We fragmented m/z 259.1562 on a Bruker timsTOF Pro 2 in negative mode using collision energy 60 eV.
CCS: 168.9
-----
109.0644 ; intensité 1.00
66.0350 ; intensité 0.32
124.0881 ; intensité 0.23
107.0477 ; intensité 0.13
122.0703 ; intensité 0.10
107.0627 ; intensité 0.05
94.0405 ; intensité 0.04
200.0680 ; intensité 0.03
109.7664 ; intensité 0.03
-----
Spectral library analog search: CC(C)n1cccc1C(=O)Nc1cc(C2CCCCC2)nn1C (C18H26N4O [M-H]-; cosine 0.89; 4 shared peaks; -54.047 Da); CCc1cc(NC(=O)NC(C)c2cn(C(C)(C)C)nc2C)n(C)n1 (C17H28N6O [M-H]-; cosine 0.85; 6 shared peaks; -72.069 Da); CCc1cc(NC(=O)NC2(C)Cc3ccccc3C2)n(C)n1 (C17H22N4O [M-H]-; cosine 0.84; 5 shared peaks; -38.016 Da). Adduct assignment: [M-H]-. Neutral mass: 260.1637. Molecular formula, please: C14H20N4O. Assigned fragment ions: 124.0881 C6H10N3-; 122.0703 C6H8N3-; 107.0477 C7H7O-; 94.0405 C4H4N3-; 66.0350 C4H4N-. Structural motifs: amide, pyrazole. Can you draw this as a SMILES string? CCc1cc(NC(=O)c2cccn2C(C)C)n(C)n1.
